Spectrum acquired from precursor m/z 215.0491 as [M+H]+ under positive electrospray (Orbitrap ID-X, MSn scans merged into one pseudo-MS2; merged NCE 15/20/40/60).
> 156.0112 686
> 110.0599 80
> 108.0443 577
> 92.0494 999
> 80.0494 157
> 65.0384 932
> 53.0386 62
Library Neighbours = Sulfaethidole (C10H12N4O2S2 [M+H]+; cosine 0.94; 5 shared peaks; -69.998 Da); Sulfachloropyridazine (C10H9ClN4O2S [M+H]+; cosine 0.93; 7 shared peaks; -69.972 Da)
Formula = C8H10N2O3S
Fragments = 156.0112 C6H6NO2S+; 92.0494 C6H6N+
Class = Benzene and substituted derivatives / Benzenesulfonamides
Smiles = CC(=O)NS(=O)(=O)c1ccc(N)cc1
Name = sulfacetamide
